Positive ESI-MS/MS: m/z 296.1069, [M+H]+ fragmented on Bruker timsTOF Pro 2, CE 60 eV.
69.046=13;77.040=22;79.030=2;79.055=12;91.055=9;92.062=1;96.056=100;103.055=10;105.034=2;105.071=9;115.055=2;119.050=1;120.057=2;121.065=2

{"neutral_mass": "295.0991", "formula": "C13H17N3O3S", "precursor_ion": "C13H18N3O3S+", "fragments": "105.071 C8H9+; 103.055 C8H7+; 96.056 C4H6N3+; 91.055 C7H7+; 77.040 C6H5+; 69.046 C3H5N2+", "diagnostic_ions": "77.040 = phenyl", "smiles": "COc1c(C)cc(S(=O)(=O)Nc2ccnn2C)cc1C", "name": "4-methoxy-3,5-dimethyl-N-(1-methyl-1H-pyrazol-5-yl)benzene-1-sulfonamide"}
